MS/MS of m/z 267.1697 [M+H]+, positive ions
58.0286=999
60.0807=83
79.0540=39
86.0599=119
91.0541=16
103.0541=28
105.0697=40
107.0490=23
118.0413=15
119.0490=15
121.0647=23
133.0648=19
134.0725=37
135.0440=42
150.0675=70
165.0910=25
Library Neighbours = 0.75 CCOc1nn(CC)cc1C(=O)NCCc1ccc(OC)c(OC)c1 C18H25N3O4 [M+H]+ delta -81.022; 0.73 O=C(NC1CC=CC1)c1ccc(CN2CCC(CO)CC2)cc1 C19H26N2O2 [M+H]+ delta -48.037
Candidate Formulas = C9H23ClN6O (+0.9 ppm), C8H23N6O2P (+1.6 ppm), C14H22N2O3 (-2.3 ppm), C14H25ClF2 (+4.3 ppm), C7H22N8OS (-4.9 ppm); 7 CHNOPSFCl formulas within 5 ppm
Formula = C14H22N2O3
Diagnostic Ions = 121.0647 = methoxybenzyl; 107.0490 = hydroxybenzyl
Smiles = CCN(C)C(=O)NCCc1ccc(OC)c(OC)c1
Instrument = Orbitrap ID-X
Collision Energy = NCE 60
